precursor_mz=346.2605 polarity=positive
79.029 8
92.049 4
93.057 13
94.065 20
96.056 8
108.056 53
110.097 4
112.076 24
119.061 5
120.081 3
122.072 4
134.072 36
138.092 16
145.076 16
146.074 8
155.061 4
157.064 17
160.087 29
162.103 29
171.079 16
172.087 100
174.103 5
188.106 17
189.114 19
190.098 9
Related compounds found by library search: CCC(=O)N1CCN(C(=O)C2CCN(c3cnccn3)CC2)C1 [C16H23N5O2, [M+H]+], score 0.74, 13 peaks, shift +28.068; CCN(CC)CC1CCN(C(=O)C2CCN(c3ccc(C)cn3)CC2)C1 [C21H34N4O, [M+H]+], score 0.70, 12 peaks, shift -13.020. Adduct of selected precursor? [M+H]+. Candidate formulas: C19H31N5O (+1.1 ppm), C17H36N3O2P (-3.7 ppm), C14H31F4N5 (+4.8 ppm), C16H35N5OS (-8.7 ppm), C19H36FNOS (+8.9 ppm); 9 CHNOPSFCl formulas within 10 ppm. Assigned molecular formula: C19H31N5O. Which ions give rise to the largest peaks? 189.114 C10H13N4+; 172.087 C10H10N3+; 162.103 C9H12N3+; 160.087 C9H10N3+; 134.072 C7H8N3+; 112.076 C6H10NO+; 108.056 C5H6N3+; 94.065 C6H8N+. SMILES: CN(C)CCN(C(=O)C1CCN(c2ncccn2)CC1)C1CCCC1. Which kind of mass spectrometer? Bruker timsTOF Pro 2. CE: 60 eV. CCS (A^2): 193.8.
